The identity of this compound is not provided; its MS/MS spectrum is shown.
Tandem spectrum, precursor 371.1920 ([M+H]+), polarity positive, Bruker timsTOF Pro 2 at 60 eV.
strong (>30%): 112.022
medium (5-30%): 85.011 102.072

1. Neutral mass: 370.1839
2. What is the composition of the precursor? C17H28FN4O2S+
3. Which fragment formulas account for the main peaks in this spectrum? 112.022 C5H6NS+, 102.072 C5H9FN+
4. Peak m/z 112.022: C5H6NS+
5. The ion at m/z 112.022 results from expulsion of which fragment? C12H22FN3O2
6. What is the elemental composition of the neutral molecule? C17H27FN4O2S
7. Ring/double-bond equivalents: 6
8. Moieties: amide, tertiary amine, morpholine, pyrrolidine, thiazole
9. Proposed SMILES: Cc1ncsc1CN1CC(F)CC1CN(C)CC(=O)N1CCOCC1
